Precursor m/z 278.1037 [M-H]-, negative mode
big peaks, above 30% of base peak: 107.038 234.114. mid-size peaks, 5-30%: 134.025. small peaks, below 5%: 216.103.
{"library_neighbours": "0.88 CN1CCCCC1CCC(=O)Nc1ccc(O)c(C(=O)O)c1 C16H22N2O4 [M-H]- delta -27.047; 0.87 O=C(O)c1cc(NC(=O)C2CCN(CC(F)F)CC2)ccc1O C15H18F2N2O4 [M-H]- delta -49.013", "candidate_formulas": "C14H17NO5 (+1.1 ppm), C15H13N5O (-3.7 ppm), C7H15ClFN9 (-4.7 ppm); 17 CHNOPSFCl formulas within 10 ppm", "formula": "C14H17NO5", "fragments": "234.114 C13H16NO3-, 216.103 C13H14NO2-, 134.025 C7H4NO2-, 107.038 C6H5NO-", "rdbe": "7", "smiles": "O=C(CCC1CCCO1)Nc1ccc(O)c(C(=O)O)c1", "instrument": "Bruker timsTOF Pro 2", "collision_energy": "40 eV", "ccs": "164.2"}
